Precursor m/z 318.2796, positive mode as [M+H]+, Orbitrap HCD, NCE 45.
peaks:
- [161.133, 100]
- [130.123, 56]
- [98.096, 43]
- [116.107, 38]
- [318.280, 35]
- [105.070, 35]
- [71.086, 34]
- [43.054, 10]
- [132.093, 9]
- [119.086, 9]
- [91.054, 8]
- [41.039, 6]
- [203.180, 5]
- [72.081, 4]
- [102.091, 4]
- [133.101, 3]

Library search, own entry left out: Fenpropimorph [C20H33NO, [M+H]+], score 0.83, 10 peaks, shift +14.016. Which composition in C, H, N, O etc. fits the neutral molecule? C21H35NO. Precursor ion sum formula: C21H36NO+. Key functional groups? tertiary amine, benzene ring, morpholine. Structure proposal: CCC(C)(C)c1ccc(CC(C)CN2CC(C)OC(C)C2)cc1. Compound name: Amorolfine.
